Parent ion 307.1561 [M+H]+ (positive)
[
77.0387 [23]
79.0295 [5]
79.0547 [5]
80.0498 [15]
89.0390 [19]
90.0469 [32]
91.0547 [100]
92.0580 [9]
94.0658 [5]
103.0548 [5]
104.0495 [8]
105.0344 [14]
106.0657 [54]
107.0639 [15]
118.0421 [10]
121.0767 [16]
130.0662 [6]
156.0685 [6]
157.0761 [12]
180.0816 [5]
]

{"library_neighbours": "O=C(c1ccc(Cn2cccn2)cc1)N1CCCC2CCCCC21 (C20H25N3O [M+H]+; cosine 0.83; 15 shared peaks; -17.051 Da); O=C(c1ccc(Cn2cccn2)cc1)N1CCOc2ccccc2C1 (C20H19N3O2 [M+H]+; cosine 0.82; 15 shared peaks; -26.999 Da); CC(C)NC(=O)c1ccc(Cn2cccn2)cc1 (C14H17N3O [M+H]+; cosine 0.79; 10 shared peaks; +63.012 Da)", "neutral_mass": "306.1481", "formula": "C18H18N4O", "fragments": "121.0767 C7H9N2+; 106.0657 C7H8N+; 105.0344 C7H5O+; 91.0547 C7H7+; 90.0469 C7H6+; 89.0390 C7H5+; 80.0498 C5H6N+; 77.0387 C6H5+", "smiles": "CC(NC(=O)c1ccc(Cn2cccn2)cc1)c1ccncc1", "instrument": "Bruker timsTOF Pro 2", "collision_energy": "60 eV", "ccs": "186.7"}
